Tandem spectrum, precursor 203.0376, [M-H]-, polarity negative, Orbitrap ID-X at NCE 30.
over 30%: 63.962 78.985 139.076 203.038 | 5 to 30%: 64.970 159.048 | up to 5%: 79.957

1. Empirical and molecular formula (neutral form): C8H12O4S
2. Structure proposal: C1CC2(C(=O)O)CCS(=O)(=O)C1C2
